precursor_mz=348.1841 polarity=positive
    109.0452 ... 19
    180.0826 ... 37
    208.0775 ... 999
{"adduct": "[M+H]+", "formula": "C17H22FN5O2", "smiles": "CC(C)n1ncnc1CNC(=O)c1ccc(N2CCOCC2)c(F)c1", "instrument": "Bruker timsTOF Pro 2", "collision_energy": "40 eV", "ccs": "191.0"}
